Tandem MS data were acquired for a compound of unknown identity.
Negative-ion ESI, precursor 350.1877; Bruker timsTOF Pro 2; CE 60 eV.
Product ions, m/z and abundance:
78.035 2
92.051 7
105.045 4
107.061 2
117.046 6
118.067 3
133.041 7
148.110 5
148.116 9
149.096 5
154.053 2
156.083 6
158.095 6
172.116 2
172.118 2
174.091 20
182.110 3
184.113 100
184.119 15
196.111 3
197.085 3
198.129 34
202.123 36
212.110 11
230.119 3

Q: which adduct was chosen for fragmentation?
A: [M-H]-
Q: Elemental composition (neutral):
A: C21H25N3O2
Q: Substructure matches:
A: amide; lactam; benzene ring; pyridine
Q: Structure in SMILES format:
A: Cc1cccc(C(C)C)c1NC(=O)C1CC(=O)N(Cc2ccccn2)C1
